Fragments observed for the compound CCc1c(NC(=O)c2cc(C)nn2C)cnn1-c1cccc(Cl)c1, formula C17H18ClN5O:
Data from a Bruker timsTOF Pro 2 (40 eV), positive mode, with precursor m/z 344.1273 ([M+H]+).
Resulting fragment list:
# s (30-100%)
123.056 [C6H7N2O+]
# m (5-30%)
166.043; 97.077 [C5H9N2+]; 248.059 [C12H11ClN3O+]; 344.128 [C17H19ClN5O+]; 220.064 [C11H11ClN3+]
# w (0-5%)
205.053 [C11H10ClN2+]; 138.011; 170.084 [C11H10N2+]; 178.042; 213.091; 169.077
CCS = 189.7
